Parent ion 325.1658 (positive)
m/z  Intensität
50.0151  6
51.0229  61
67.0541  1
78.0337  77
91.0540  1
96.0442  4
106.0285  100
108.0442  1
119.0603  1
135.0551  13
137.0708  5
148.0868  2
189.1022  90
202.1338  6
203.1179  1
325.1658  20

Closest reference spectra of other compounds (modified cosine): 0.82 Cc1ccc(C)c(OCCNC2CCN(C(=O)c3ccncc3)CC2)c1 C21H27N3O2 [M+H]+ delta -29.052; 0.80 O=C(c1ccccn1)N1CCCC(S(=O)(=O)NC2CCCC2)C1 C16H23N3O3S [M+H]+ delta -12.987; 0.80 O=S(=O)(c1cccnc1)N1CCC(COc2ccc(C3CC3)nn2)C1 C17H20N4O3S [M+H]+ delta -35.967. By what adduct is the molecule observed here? [M+H]+. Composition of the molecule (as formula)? C18H20N4O2. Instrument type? Orbitrap ID-X, MSn scans merged into one pseudo-MS2. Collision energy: merged NCE 20/30/40/60.
